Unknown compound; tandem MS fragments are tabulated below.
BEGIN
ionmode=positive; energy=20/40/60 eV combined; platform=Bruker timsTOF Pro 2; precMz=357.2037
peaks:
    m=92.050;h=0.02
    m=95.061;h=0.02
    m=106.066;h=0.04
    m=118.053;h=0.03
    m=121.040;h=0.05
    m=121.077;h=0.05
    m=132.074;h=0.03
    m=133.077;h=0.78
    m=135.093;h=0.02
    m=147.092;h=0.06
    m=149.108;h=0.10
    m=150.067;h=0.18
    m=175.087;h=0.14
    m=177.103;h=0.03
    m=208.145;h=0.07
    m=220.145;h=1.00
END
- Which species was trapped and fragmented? [M+H]+
- neutral_monoisotopic_mass: 356.1961
- Which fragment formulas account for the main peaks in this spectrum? 220.145 C12H18N3O+; 175.087 C10H11N2O+; 150.067 C7H8N3O+; 149.108 C9H13N2+; 133.077 C8H9N2+
- The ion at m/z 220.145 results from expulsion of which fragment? C6H7N3O
- Identify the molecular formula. C18H24N6O2
- Molecular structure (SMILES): CCN1C(=O)CCC(CNC(=O)c2ccc(C)nn2)C1c1cnn(C)c1
